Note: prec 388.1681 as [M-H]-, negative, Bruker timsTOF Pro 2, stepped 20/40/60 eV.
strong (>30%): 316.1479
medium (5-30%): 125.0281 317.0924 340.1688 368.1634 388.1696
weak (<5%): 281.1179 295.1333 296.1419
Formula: C20H24FN3O4
Please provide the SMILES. CC(Oc1ccc(NC(=O)c2cn(C)nc2C2CCCCC2)cc1F)C(=O)O
Putative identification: 2-[4-(3-cyclohexyl-1-methyl-1H-pyrazole-4-amido)-2-fluorophenoxy]propanoic acid
